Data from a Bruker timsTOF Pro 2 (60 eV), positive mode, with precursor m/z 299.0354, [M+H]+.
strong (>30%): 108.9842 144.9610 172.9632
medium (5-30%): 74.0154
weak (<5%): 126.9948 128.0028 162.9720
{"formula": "C13H12Cl2N2O2", "smiles": "Cc1noc(C)c1N(C)C(=O)c1cc(Cl)ccc1Cl"}
